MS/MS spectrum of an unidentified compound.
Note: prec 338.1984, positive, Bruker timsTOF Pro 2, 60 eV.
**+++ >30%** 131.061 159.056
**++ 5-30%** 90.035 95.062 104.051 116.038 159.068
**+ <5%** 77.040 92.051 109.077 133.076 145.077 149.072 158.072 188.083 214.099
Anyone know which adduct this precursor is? [M+H]+. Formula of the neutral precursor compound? C19H23N5O. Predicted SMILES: c1nc2cc(C(=O)N3CC(c4cnn(C)c4)C(C)(C)C3)ccc2n1C.
